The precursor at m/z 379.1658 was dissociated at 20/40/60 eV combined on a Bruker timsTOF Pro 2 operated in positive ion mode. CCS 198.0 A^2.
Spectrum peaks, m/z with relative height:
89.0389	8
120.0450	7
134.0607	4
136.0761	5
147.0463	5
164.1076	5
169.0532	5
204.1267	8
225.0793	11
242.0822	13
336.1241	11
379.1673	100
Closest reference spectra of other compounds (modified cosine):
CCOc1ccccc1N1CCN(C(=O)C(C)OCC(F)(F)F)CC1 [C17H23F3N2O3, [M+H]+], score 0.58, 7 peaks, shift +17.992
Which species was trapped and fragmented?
[M+H]+
Candidate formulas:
C11H27FN4O7S (+0.2 ppm), C22H28ClFS (+0.3 ppm), C22H22N2O4 (+1.5 ppm), C16H30ClF3O2S (-5.8 ppm); 103 CHNOPSFCl formulas within 10 ppm
Which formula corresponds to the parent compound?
C22H22N2O4
Write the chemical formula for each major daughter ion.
336.1241 C20H18NO4+; 242.0822 C14H12NO3+; 225.0793 C14H11NO2+; 204.1267 C12H16N2O+; 89.0389 C7H5+
Assigned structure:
CCOc1ccccc1N1CCN(C(=O)c2cc(=O)c3ccccc3o2)CC1
Which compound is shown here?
2-[4-(2-ethoxyphenyl)piperazine-1-carbonyl]-4H-chromen-4-one
